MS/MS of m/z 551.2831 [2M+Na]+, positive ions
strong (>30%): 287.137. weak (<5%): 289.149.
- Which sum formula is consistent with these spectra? C14H20N2O3
- MS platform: Bruker timsTOF Pro 2
- Which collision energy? stepped 20/40/60 eV
- Collision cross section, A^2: 237.7
